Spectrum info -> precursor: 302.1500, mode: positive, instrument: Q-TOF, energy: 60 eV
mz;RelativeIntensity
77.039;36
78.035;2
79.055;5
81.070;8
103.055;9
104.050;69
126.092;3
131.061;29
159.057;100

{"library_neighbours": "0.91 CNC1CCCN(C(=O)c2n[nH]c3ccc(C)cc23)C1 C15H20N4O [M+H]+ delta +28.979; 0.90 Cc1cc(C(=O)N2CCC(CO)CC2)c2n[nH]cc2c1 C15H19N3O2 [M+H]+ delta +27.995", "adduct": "[M+H]+", "neutral_mass": "301.1426", "formula": "C16H19N3O3", "smiles": "Cc1ccc2[nH]nc(C(=O)NC3CCC(C(=O)O)CC3)c2c1"}
